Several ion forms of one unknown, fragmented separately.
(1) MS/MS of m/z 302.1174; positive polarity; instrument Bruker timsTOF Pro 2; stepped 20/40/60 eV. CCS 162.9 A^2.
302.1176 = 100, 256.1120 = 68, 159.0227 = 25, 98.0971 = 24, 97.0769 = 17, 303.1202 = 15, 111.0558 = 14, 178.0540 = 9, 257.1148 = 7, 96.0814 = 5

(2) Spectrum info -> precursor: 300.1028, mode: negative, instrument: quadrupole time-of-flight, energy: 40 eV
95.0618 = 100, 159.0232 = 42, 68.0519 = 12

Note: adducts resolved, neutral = 301.1101 from 302.1174 as [M+H]+, 301.1101 from 300.1028 as [M-H]-.
Formula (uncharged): C12H19N3O4S. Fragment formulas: from the [M-H]- precursor, 159.0232 C5H7N2O2S-; 95.0618 C5H7N2-; 68.0519 C4H6N-. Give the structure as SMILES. Cc1cnn(C)c1S(=O)(=O)N1CCCC(C)C1C(=O)O.
